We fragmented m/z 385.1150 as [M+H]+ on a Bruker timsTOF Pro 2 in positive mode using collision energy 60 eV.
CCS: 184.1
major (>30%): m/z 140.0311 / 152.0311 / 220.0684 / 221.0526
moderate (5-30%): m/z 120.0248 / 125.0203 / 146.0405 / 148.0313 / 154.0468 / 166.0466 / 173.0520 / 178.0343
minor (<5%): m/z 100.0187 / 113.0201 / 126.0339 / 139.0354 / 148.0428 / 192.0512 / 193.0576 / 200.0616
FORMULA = C16H18F2N4O3S
NAME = 1-(2,6-difluorophenyl)-N-[2-(1,1-dioxo-1lambda6,2-thiazolidin-2-yl)ethyl]-5-methyl-1H-pyrazole-3-carboxamide
SMILES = c1ccc(F)c(-n2nc(C(=O)NCCN3CCCS3(=O)=O)cc2C)c1F
